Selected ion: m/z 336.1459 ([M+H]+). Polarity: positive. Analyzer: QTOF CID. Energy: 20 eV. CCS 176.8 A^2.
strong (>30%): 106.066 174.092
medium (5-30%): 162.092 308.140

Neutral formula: C18H17N5O2. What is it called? N-[(4-cyclopropaneamidophenyl)methyl]-1H-1,2,3-benzotriazole-5-carboxamide. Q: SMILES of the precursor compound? c1cc(NC(=O)C2CC2)ccc1CNC(=O)c1ccc2[nH]nnc2c1.
